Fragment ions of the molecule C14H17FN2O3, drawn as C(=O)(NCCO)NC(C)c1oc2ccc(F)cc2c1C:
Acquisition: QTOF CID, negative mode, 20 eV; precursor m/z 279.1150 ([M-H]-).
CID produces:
strong (>30%): 141.0670 192.0828 [C11H11FNO-]
medium (5-30%): 123.0541 137.0394 [C11H5-] 151.0556 218.0639 [C12H9FNO2-] 279.1197 [C14H16FN2O3-]
weak (<5%): 123.0575 142.0641 218.0731
Collision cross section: 160.0
